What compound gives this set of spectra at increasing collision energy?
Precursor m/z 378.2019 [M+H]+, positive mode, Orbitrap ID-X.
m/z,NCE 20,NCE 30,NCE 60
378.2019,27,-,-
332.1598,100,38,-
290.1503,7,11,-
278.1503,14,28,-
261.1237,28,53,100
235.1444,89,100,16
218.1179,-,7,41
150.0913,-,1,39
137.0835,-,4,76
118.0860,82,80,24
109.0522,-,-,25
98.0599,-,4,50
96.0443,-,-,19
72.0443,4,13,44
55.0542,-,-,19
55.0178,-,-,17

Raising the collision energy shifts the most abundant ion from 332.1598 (C17H22N3O4+) to 261.1237 (C14H17N2O3+).
Molecular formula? C19H27N3O5
Identify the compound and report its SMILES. CCOC(=O)CCNC(=O)NCC1CC(=O)N(c2ccc(OCC)cc2)C1
